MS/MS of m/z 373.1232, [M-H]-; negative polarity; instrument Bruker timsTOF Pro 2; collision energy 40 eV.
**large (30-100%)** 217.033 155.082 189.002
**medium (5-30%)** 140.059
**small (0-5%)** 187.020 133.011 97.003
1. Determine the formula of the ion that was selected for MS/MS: C19H21N2O4S-
2. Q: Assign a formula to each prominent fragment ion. 217.033 C12H9O2S-, 189.002 C10H5O2S-, 155.082 C7H11N2O2-
3. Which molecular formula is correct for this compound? C19H22N2O4S
4. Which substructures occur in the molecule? amide; benzene ring; thiophene
5. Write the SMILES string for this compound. O=C(NC(C)C(=O)NCCC)c1ccc(-c2ccc3c(c2)OCCO3)s1
6. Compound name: 2-{[5-(2,3-dihydro-1,4-benzodioxin-6-yl)thiophen-2-yl]formamido}-N-propylpropanamide
